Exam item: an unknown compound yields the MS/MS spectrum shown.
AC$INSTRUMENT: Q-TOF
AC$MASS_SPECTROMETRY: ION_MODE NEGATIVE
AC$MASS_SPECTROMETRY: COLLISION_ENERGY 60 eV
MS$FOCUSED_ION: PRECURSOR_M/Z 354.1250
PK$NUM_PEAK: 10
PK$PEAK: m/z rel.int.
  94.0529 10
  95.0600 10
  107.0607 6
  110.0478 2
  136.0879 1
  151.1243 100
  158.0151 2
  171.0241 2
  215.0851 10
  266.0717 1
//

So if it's [M-H]-, the molecule itself is 354.1250 + 1.0073 = 355.1323 Da.
Taking C14H21N5O4S from the 73 candidates at 10 ppm (+2.4 ppm error, RDBE 7).
MS2 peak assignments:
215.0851 C9H15N2O2S-, loss of C5H5N3O2
151.1243 C9H15N2-, loss of C5H5N3O4S
107.0607 C6H7N2-, loss of C8H13N3O4S
95.0600 C5H7N2-, loss of C9H13N3O4S
Putative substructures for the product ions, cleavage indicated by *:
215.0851 *S(=O)(=O)c1c(C)nn(CC(C)C)c1C
151.1243 *c1c(C)nn(CC(C)C)c1C
107.0607 *Cn1nc(C)c(*)c1C
95.0600 *c1c(C)nn(*)c1C
On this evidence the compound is 4-[3,5-dimethyl-1-(2-methylpropyl)-1H-pyrazole-4-sulfonamido]-1-methyl-1H-pyrazole-5-carboxylic acid (C14H21N5O4S), SMILES Cc1nn(CC(C)C)c(C)c1S(=O)(=O)Nc1cnn(C)c1C(=O)O.
